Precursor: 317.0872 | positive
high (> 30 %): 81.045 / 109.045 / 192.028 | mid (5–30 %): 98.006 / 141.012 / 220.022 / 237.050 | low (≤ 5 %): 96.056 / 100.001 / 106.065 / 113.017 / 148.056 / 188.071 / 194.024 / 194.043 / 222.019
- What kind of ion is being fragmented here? [M+H]+
- Identify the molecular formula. C15H13FN4OS
- What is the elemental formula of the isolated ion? C15H14FN4OS+
- Proposed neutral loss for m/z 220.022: C4H7N3
- Assigned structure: c1cc(Cc2ncc(C(=O)NCc3cc[nH]n3)s2)ccc1F
- MS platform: Bruker timsTOF Pro 2
- CE: 40 eV
- CCS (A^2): 179.3
